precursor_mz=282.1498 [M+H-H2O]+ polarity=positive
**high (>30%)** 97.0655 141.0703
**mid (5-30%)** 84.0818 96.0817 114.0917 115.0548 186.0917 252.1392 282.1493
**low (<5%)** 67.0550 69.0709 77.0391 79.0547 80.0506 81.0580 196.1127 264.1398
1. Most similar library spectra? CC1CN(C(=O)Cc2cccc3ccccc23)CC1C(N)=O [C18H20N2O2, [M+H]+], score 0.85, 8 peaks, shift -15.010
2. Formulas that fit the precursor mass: C11H21N7OS (+0.9 ppm), C18H21NO3 (+3.2 ppm), C13H22ClN5O (+6.0 ppm), C13H27F2NS2 (-7.4 ppm); 24 CHNOPSFCl formulas within 10 ppm
3. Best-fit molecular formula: C18H21NO3
4. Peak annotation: 141.0703 C11H9+, 114.0917 C6H12NO+, 97.0655 C6H9O+
5. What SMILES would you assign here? O=C(Cc1cccc2ccccc12)NCC1(O)CCOCC1
6. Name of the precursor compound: N-[(4-hydroxyoxan-4-yl)methyl]-2-(naphthalen-1-yl)acetamide
7. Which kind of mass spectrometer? Bruker timsTOF Pro 2
8. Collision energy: 20/40/60 eV combined
9. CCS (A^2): 170.6
